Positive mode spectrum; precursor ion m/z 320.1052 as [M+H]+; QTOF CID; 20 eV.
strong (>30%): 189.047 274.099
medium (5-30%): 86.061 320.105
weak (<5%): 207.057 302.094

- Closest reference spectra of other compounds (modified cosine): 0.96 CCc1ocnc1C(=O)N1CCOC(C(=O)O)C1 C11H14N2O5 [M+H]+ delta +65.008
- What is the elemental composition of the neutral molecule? C15H14FN3O4
- Assign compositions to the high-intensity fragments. 274.099 C14H13FN3O2+, 189.047 C10H6FN2O+, 86.061 C4H8NO+
- Functional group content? carboxylic acid, amide, benzene ring, morpholine, pyrazole, aryl fluoride
- Elucidated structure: O=C(O)C1COCCN1C(=O)c1ccn(-c2ccc(F)cc2)n1
